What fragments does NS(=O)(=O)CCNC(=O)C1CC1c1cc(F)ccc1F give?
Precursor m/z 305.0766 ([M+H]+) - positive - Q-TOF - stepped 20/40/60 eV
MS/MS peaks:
strong (>30%): 127.0358 [C7H5F2+] 133.0452 [C9H6F+] 153.0514 [C9H7F2+] 181.0466 [C10H7F2O+]
medium (5-30%): 151.0358 [C9H5F2+] 288.0503 [C12H12F2NO3S+]
weak (<5%): 101.0202 107.0289 [C7H4F+] 125.0379 [C2H9N2O2S+] 224.0883 [C12H12F2NO+] 305.0763 [C12H15F2N2O3S+]
